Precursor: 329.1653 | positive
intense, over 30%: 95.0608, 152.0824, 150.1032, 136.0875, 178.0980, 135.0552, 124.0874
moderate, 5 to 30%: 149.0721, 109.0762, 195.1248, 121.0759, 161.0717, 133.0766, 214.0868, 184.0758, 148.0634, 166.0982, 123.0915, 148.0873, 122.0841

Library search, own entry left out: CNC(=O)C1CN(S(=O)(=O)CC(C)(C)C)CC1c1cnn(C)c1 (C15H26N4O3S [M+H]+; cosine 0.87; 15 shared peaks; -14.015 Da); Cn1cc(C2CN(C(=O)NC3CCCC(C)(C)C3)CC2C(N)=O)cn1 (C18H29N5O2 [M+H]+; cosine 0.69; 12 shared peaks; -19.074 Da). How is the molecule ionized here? [M+H]+. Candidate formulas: C14H24N4O3S (+3.4 ppm), C13H26ClFN2O4 (+4.6 ppm), C13H27Cl2FN4 (-5.0 ppm), C11H28N4O3S2 (-6.9 ppm); 41 CHNOPSFCl formulas within 10 ppm. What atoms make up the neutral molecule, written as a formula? C14H24N4O3S. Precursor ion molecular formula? C14H25N4O3S+. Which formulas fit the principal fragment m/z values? 178.0980 C9H12N3O+, 152.0824 C7H10N3O+, 150.1032 C8H12N3+, 136.0875 C7H10N3+, 95.0608 C5H7N2+. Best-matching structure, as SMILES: Cn1cc(C2CN(S(=O)(=O)CC(C)(C)C)CC2C(N)=O)cn1. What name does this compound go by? (3R,4S)-1-(2,2-dimethylpropanesulfonyl)-4-(1-methyl-1H-pyrazol-4-yl)pyrrolidine-3-carboxamide. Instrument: Bruker timsTOF Pro 2. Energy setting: 40 eV. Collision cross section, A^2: 182.0.
